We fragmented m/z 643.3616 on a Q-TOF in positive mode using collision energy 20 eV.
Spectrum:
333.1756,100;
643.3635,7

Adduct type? [2M+Na]+. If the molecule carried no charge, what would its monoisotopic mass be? 310.1857. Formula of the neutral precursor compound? C17H24F2N2O.
